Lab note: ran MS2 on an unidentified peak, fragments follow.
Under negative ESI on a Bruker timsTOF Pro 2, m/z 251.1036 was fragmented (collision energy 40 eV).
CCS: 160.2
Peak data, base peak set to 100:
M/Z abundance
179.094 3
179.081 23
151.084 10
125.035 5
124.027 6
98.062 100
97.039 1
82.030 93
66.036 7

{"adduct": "[M-H]-", "formula": "C12H16N2O4", "groups": "carboxylic acid; amide", "name": "3-[N-(cyclopropylmethyl)-1-(5-methyl-1,3-oxazol-4-yl)formamido]propanoic acid", "smiles": "c1(C(=O)N(CCC(=O)O)CC2CC2)ncoc1C"}
